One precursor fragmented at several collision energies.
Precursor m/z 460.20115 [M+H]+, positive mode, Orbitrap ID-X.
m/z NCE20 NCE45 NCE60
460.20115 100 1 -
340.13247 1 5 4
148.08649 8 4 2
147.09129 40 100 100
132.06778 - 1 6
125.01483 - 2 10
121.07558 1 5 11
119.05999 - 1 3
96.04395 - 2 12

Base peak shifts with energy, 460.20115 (C25H27ClN7+) first, then 147.09129 (C9H11N2+) at the top of the ramp.
1. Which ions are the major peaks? 147.09129 C9H11N2+; 125.01483 C7H6Cl+; 121.07558 C7H9N2+
2. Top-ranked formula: C25H26ClN7
3. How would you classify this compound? Organoheterocyclic compounds > Diazinanes > Piperazines
4. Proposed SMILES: Clc1ccc(Cc2nc3nc4c(c(N5CCN(c6ccccn6)CC5)n3n2)CCCC4)cc1
5. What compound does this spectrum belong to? 1-{2-[(4-CHLOROPHENYL)METHYL]-5H,6H,7H,8H-[1,2,4]TRIAZOLO[3,2-B]QUINAZOLIN-9-YL}-4-(PYRIDIN-2-YL)PIPERAZINE
